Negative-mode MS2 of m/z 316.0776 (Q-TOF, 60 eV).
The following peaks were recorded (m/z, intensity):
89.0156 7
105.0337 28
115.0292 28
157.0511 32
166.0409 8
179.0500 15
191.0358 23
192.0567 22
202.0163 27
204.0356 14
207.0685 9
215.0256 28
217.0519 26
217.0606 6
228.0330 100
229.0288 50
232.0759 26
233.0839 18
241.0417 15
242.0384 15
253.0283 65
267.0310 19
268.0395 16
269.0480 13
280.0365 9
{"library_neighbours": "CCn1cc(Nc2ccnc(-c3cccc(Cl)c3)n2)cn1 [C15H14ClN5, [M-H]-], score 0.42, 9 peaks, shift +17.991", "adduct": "[M-H]-", "candidate_formulas": "C15H13ClFN5 (+1.7 ppm), C7H11F4N7O3 (-3.4 ppm), C12H17ClFN5S (-9.0 ppm); 60 CHNOPSFCl formulas within 10 ppm", "formula": "C15H13ClFN5", "smiles": "c1(Cl)cccc(-c2nccc(Nc3cnn(CCF)c3)n2)c1"}
